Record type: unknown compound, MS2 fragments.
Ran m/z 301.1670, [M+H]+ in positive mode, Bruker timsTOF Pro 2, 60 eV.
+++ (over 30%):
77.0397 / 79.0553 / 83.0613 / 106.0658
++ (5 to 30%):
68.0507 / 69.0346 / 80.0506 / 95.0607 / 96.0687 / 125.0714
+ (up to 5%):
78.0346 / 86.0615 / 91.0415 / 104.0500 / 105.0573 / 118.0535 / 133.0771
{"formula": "C16H20N4O2", "groups": "amide, alcohol, pyrazole", "smiles": "Cc1cnn(C2C(O)CC2NC(=O)c2[nH]ccc2C2CC2)c1", "name": "3-cyclopropyl-N-[(1S,2R,3R)-3-hydroxy-2-(4-methyl-1H-pyrazol-1-yl)cyclobutyl]-1H-pyrrole-2-carboxamide"}
